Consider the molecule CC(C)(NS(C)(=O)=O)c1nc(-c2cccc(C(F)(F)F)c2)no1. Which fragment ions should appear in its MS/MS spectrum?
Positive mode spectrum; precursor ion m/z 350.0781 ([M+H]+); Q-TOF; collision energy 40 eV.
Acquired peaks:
96.011 | 6 <CH6NO2S+>
136.043 | 100 <C4H10NO2S+>
145.027 | 17 <C7H4F3+>
167.041 | 2 <C8H5F2N2+>
173.032 | 2
187.048 | 74 <C8H6F3N2+>
188.033 | 2
255.074 | 58 <C12H10F3N2O+>
CCS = 174.1
